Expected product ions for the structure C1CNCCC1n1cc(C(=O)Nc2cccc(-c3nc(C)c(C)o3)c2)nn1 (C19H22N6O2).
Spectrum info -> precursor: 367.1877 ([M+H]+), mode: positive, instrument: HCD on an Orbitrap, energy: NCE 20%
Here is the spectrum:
> 30 % at m/z 84.0807 [C5H10N+]	151.0866	256.1080	367.1875 [C19H23N6O2+].
5–30 % at m/z 229.0973	239.0816	241.0973	284.1143 [C14H14N5O2+].
